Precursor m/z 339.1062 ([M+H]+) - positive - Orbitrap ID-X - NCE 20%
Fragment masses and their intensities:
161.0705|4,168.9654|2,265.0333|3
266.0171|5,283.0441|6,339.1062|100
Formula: C16H23BrN2O
Groups: secondary amine, tertiary amine, benzene ring, piperidine, aryl bromide
Smiles: N(Cc1cc(Br)ccc1OCC)C1CN2CCC1CC2
